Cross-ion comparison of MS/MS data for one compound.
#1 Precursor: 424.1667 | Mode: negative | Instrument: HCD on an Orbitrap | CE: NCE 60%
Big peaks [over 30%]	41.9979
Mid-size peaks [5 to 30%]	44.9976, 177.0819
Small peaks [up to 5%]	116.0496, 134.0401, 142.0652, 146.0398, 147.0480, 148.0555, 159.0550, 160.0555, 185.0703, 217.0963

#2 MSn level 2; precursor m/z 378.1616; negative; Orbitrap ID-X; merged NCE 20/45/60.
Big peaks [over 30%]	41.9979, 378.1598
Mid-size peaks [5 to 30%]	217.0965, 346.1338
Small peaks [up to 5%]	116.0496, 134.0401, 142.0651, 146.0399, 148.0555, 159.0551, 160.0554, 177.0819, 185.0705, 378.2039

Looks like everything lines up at 379.1685 from 424.1667 as [M+HCOO]-; 379.1689 from 378.1616 as [M-H]- neutral.
Q: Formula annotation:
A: C22H22FN3O2
Q: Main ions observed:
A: from the [M+HCOO]- precursor, 177.0819 C10H10FN2-; 159.0550 C9H7N2O-; 148.0555 C9H7FN-; 134.0401 C8H5FN-; 41.9979 CNO-
Q: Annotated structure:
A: n1(CCOC)cc(C(=O)NCCc2c[nH]c3ccc(F)cc23)c2ccccc21
